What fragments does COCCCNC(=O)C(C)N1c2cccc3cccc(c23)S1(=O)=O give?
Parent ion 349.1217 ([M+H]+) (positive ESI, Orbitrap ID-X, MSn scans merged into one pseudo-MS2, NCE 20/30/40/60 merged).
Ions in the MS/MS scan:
55.018 14
112.076 12
113.083 15
127.054 22
145.065 33
155.060 29
166.065 19
167.073 37
168.081 22
187.021 9
232.043 100
317.096 44
